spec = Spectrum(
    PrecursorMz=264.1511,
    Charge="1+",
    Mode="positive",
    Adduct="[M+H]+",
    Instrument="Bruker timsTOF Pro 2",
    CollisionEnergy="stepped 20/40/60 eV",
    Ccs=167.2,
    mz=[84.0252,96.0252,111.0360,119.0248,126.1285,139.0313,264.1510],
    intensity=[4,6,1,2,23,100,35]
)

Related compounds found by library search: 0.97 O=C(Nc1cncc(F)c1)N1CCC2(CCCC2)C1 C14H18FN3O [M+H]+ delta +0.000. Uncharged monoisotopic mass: 263.1434. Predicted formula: C14H18FN3O. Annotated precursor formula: C14H19FN3O+. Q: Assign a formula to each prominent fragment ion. 139.0313 C6H4FN2O+, 126.1285 C8H16N+, 96.0252 C5H3FN+. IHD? 7. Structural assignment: O=C(Nc1cncc(F)c1)N1CC2CCCCC2C1.
